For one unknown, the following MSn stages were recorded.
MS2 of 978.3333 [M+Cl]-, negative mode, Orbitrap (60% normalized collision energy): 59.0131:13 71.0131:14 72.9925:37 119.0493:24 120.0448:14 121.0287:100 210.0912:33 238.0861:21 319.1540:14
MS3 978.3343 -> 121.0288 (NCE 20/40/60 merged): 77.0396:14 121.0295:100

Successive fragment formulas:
C50H57ClNO17- -(C43H52ClNO15)-> C7H5O2-
1. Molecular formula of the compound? C50H57NO17
2. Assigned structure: CC(=O)OC12COC1CC(OC1OCC(O)C(O)C1O)C1(C)C(=O)C(O)C3=C(C)C(OC(=O)C(O)C(NC(=O)c4ccccc4)c4ccccc4)CC(O)(C(OC(=O)c4ccccc4)C21)C3(C)C
3. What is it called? 10-Deacetyl-7-xylosyl Paclitaxel
4. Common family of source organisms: Taxaceae
